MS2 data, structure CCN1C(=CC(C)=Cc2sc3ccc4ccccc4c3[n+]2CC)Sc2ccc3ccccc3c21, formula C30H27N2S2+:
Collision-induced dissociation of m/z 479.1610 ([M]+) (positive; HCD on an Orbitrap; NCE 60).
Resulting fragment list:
159.026	5 C10H7S+
198.037	100 C12H8NS+
199.045	11 C12H9NS+
212.054	6 C13H10NS+
223.045	6 C14H9NS+
224.053	7 C14H10NS+
225.063	4
226.069	8 C14H12NS+
236.053	20 C15H10NS+
237.061	37 C15H11NS+
238.069	9 C15H12NS+
250.069	14 C16H12NS+
252.085	49 C16H14NS+
